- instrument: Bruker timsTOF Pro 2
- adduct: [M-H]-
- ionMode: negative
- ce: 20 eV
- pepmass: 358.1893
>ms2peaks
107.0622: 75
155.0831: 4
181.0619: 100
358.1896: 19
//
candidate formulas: C18H25N5O3 (+2.3 ppm), C14H29F3N3O2P (+4.5 ppm), C16H22FN9 (-4.6 ppm); 39 CHNOPSFCl formulas within 10 ppm
formula: C18H25N5O3
fragments: 155.0831 C7H11N2O2-, 107.0622 C6H7N2-
smiles: Cc1cnccc1NC(=O)NC(c1nc(C(C)C)no1)C1CCOCC1
